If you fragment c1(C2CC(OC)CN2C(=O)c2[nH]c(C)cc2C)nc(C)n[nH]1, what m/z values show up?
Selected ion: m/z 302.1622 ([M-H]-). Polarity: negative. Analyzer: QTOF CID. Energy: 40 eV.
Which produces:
m/z = 82.0403,94.0653,96.0560,107.0353,119.0610,120.0559,121.0634,122.0719,123.0674,132.0563,137.0716,147.0674,149.0831,151.0989,164.0838,181.1095
rel_int = 7,6,2,8,7,3,4,66,4,15,16,11,74,4,2,100
ann = C3H4N3-,C6H8N-,C4H6N3-,C4H3N4-,C7H7N2-,C6H6N3-,-,C6H8N3-,C5H7N4-,C7H6N3-,C7H9N2O-,C7H7N4-,C7H9N4-,C7H11N4-,C8H10N3O-,C8H13N4O-
CCS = 175.5
